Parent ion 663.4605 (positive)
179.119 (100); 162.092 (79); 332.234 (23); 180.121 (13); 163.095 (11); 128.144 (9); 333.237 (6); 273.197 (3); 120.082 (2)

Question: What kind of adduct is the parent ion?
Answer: [2M+H]+
Question: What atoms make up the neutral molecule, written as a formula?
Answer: C19H29N3O2
Question: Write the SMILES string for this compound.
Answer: CC(=O)NCc1cccc(CNC(=O)NCC2CCC(C)CC2)c1
Question: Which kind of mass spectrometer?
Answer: Bruker timsTOF Pro 2
Question: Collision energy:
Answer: 40 eV
Question: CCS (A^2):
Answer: 259.9
